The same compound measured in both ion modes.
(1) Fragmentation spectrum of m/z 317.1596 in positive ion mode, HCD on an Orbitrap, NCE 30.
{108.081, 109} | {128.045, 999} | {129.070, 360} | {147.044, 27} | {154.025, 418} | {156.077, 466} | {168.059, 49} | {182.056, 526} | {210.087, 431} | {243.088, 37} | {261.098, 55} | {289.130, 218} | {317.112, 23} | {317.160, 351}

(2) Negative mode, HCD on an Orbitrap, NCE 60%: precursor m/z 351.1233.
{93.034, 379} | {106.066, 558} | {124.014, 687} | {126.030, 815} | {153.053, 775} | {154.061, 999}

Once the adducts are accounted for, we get 316.1523 from 317.1596 as [M+H]+, 316.1539 from 351.1233 as [M+Cl]-.
- Give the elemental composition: C16H20N4O3
- Which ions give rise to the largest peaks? from the [M+Cl]- precursor, 106.066 C7H8N-
- Assigned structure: CCOc1ncc(NC(=O)Nc2ccccc2C)c(OCC)n1
